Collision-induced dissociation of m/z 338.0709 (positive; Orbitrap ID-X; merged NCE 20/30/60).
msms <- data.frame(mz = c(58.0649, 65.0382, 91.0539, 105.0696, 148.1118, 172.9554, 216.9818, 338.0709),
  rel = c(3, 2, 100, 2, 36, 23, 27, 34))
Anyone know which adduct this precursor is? [M+H]+. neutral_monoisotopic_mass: 337.0636. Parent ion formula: C17H18Cl2NO2+. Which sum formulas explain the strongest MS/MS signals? 216.9818 C9H7Cl2O2+, 172.9554 C7H3Cl2O+, 148.1118 C10H14N+, 91.0539 C7H7+, 58.0649 C3H8N+. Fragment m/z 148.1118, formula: C10H14N+. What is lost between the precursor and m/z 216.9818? C8H11N. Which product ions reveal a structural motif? 91.0539 = benzyl/tropylium. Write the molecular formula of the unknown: C17H17Cl2NO2. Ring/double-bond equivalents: 9. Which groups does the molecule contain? ester; tertiary amine; benzene ring; aryl chloride. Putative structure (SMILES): CN(CCOC(=O)c1ccc(Cl)cc1Cl)Cc1ccccc1.
